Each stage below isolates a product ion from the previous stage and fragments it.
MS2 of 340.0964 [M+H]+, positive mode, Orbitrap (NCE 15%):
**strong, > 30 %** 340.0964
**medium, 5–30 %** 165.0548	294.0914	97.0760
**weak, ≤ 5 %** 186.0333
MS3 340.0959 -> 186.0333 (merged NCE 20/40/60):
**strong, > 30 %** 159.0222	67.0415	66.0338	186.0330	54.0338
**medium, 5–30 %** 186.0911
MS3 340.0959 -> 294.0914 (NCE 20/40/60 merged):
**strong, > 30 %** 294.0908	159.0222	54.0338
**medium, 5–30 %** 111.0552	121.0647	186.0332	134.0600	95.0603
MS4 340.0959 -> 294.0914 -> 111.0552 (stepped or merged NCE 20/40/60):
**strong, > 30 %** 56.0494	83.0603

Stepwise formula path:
C14H18N3O5S+ -(C8H10O3)-> C6H8N3O2S+
C14H18N3O5S+ -(CH2O2)-> C13H16N3O3S+
Identify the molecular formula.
C14H17N3O5S
Inferred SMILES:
Cc1cnn(C)c1S(=O)(=O)NCc1cccc(OCC(=O)O)c1
